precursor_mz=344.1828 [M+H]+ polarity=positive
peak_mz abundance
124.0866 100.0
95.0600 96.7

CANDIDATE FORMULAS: C12H26FN3O7 (+0.1 ppm), C16H21N7O2 (-0.4 ppm), C13H30NO7P (-1.4 ppm), C10H27Cl2N9 (-3.3 ppm), C21H26FNS (-4.3 ppm); 19 CHNOPSFCl formulas within 5 ppm
FORMULA: C16H21N7O2
RDBE: 10
SMILES: Cc1cc(N2CCC(NC(=O)c3cnc(N(C)C)cn3)C2=O)n(C)n1
NAME: N-[1-(1,3-dimethyl-1H-pyrazol-5-yl)-2-oxopyrrolidin-3-yl]-5-(dimethylamino)pyrazine-2-carboxamide
INSTRUMENT: Orbitrap ID-X
COLLISION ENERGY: 60% (normalized)
